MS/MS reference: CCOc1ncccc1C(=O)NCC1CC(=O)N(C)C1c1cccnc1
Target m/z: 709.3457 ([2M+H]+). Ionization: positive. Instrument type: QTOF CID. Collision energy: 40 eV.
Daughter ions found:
(150.0553, 14%) = C8H8NO2+|(327.1468, 10%) = C17H19N4O3+|(355.1771, 100%) = C19H23N4O3+
CCS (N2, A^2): 264.6
